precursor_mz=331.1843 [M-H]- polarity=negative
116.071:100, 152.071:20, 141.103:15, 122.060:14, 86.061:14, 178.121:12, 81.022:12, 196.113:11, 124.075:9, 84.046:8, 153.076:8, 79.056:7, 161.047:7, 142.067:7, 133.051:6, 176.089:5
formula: C16H26F2N2O3
groups: amide; morpholine
smiles: CC(C)C(NC(=O)C1CCC(F)(F)CC1)C(=O)N1CCOCC1
instrument: Bruker timsTOF Pro 2
collision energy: 60 eV
ccs: 175.3
